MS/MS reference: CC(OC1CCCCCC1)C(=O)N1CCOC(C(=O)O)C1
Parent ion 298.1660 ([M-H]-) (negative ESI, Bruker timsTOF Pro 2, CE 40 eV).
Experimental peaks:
111.080; 20.8
130.052; 100.0 "C5H8NO3-"
185.118; 51.8 "C10H17O3-"
185.122; 14.3
228.162; 13.6 "C12H22NO3-"
298.169; 11.3 "C15H24NO5-"
